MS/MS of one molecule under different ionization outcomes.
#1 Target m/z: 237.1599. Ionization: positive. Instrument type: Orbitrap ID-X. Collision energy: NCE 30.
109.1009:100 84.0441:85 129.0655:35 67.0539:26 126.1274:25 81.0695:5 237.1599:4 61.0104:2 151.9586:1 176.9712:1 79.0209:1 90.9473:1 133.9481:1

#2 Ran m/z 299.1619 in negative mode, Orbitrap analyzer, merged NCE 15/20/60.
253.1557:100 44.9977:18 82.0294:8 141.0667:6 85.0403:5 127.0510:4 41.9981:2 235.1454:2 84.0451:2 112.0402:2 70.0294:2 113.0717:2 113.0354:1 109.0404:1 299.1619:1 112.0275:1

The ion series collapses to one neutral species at 254.1632 from 237.1599 as [M+H-H2O]+, 254.1637 from 299.1619 as [M+HCOO]-.
Which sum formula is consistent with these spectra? C13H22N2O3. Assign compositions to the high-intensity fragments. from the [M+H-H2O]+ precursor, 129.0655 C5H9N2O2+; 126.1274 C8H16N+; 109.1009 C8H13+; 84.0441 C4H6NO+; 67.0539 C5H7+. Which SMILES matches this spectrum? CC1CCCC(O)(CNC(=O)C2CCC(=O)N2)C1.
